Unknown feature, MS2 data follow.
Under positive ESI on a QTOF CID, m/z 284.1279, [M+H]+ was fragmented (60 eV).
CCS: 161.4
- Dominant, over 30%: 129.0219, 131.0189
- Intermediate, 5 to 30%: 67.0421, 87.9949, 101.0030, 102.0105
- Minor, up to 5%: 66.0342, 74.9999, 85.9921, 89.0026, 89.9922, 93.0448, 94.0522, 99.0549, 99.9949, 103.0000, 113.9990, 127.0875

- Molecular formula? C12H18ClN5O
- Structure, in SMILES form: CN1C(=O)NC2CN(Cc3c(Cl)cnn3C)CCC21
